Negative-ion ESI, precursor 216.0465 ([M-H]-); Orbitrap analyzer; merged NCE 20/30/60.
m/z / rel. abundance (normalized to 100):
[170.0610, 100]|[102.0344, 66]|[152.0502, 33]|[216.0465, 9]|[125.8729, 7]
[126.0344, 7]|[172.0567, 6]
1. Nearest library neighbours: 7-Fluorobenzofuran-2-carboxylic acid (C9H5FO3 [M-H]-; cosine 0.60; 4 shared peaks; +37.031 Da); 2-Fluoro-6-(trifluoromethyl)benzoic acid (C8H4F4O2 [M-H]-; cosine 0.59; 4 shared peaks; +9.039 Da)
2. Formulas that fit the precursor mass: C12H8FNO2 (-0.6 ppm), C4H10ClF2N5O (-1.9 ppm), C7H9ClFN5 (+3.3 ppm), C5H8FN7S (-3.8 ppm), C15H7NO (+4.7 ppm); 6 CHNOPSFCl formulas within 5 ppm
3. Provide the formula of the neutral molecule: C12H8FNO2
4. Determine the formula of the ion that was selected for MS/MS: C12H7FNO2-
5. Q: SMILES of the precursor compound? O=C(O)c1ccc(-c2ccncc2)c(F)c1
